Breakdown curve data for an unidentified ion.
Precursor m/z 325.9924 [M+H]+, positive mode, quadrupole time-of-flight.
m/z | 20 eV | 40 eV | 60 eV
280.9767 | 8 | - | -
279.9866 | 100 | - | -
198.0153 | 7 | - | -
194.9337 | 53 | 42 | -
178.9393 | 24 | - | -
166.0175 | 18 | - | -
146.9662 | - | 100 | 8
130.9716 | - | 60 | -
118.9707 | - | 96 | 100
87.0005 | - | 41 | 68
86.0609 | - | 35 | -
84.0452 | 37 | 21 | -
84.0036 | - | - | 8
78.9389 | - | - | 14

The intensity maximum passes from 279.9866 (C9H11ClNO3S2+) at low energy to 118.9707 (C4H4ClS+) at high energy.
1. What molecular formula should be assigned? C10H12ClNO5S2
2. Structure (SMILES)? Cc1cc(S(=O)(=O)N2CCOC(C(=O)O)C2)sc1Cl
3. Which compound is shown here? 4-[(5-chloro-4-methylthiophen-2-yl)sulfonyl]morpholine-2-carboxylic acid
